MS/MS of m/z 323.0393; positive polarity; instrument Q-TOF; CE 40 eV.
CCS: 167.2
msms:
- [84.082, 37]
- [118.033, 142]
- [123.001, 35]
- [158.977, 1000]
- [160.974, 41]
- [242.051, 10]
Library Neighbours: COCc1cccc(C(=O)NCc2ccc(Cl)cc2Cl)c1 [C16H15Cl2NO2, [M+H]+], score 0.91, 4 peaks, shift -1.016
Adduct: [M+H]+
Formula: C12H16Cl2N2O2S
Precursor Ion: C12H17Cl2N2O2S+
Groups: primary amine; sulfonamide; benzene ring; pyrrolidine; aryl chloride
Smiles: NCC1CCCN1S(=O)(=O)Cc1ccc(Cl)c(Cl)c1
